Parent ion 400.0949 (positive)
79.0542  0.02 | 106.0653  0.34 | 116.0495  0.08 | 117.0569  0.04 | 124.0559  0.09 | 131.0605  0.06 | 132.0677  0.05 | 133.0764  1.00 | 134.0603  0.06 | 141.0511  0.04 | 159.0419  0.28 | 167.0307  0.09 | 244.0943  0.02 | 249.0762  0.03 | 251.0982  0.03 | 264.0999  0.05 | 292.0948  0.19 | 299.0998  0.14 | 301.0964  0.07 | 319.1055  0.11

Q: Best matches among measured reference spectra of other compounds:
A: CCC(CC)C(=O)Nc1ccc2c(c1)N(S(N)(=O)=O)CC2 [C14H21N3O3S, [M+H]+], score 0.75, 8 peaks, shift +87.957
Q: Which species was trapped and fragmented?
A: [M+H]+
Q: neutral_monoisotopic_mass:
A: 399.0864
Q: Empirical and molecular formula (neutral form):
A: C17H16F3N3O3S
Q: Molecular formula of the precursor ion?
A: C17H17F3N3O3S+
Q: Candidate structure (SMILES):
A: NS(=O)(=O)N1CCc2ccc(NC(=O)Cc3cccc(C(F)(F)F)c3)cc21
Q: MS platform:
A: Bruker timsTOF Pro 2
Q: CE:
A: 40 eV
Q: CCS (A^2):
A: 192.6
